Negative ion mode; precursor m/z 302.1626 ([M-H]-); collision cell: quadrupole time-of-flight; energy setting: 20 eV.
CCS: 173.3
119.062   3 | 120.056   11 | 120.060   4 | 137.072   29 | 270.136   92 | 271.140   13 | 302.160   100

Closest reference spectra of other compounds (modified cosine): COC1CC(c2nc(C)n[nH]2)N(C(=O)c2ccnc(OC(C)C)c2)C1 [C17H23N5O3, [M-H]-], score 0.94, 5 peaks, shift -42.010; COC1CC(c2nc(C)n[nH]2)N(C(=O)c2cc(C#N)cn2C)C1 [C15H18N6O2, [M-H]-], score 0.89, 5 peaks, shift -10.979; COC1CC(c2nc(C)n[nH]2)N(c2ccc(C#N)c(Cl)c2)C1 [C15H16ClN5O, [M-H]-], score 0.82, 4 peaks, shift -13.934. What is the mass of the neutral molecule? 303.1695. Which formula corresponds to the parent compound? C15H21N5O2. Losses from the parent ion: CH4O (methanol) to 270.136. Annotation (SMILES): COC1CC(c2nc(C)n[nH]2)N(C(=O)c2ccc(C)n2C)C1.
